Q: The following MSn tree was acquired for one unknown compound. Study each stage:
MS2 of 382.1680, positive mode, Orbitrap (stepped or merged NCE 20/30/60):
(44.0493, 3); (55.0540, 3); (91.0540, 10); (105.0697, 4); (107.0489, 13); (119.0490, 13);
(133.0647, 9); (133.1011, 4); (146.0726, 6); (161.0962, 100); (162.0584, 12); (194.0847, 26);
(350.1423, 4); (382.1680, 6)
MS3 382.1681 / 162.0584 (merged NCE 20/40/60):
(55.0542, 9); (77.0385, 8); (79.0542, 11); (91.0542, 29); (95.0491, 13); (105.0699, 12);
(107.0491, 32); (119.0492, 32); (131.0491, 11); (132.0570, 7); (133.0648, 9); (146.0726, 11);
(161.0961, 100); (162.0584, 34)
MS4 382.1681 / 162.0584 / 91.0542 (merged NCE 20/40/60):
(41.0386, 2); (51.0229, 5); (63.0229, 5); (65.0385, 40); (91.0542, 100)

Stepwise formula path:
C19H28NO5S+, minus C13H16O3 gives C6H12NO2S+
- Adduct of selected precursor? [M+H]+
- Predicted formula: C19H27NO5S
- Which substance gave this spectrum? N-(1,1-dioxo-1lambda6-thiolan-3-yl)-N-(2-methoxyethyl)-2,2-dimethyl-3,4-dihydro-2H-1-benzopyran-4-carboxamide
- What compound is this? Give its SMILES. COCCN(C(=O)C1CC(C)(C)Oc2ccccc21)C1CCS(=O)(=O)C1
